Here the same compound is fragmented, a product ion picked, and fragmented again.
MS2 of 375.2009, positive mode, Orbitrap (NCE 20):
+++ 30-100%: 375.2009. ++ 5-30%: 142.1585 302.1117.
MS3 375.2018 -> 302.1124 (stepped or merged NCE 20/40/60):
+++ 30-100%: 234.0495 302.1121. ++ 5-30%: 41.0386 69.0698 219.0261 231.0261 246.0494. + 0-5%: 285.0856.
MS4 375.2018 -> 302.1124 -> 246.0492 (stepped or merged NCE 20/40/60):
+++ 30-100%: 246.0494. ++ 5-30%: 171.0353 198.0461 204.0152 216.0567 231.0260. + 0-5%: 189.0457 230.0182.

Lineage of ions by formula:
C20H28FN4S+ -(C4H11N)-> C16H17FN3S+ -(C4H8)-> C12H9FN3S+
What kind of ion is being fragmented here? [M+H]+. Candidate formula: C20H27FN4S. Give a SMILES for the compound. CCN(CC)CCCC(C)Nc1c(C#N)c(SC)nc2ccc(F)cc12. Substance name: 4-))4-(Diethylamino)-1-methylbutyl(amino-6-fluoro-2-(methylsulfanyl)-3-quinolinecarbonitrile.
